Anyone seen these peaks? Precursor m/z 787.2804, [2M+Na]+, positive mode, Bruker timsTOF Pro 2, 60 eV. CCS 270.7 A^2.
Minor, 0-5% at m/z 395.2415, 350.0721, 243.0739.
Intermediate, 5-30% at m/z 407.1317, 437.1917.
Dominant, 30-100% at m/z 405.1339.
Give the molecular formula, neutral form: C22H23ClN2O2. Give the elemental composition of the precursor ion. C44H46Cl2N4NaO4+. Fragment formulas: 405.1339 C22H23ClN2NaO2+.
